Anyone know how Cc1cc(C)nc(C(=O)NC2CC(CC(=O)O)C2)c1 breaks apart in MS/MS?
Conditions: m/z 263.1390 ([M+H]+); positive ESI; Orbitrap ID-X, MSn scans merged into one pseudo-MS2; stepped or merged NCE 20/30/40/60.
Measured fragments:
strong (>30%): 71.0490 [C4H7O+] 79.0541 [C6H7+] 95.0491 [C6H7O+] 106.0650 [C7H8N+] 124.0756 [C7H10NO+] 133.0760 [C8H9N2+] 152.0706 245.1287 [C14H17N2O2+] 263.1392 [C14H19N2O3+]
medium (5-30%): 51.0229 [C4H3+] 67.0540 [C5H7+] 77.0385 [C6H5+] 151.0866 [C8H11N2O+]
weak (<5%): 43.0178 [C2H3O+] 53.0385 [C4H5+] 65.0385 [C5H5+] 66.0463 [C5H6+] 105.0446 [C6H5N2+] 113.0598 [C6H9O2+]
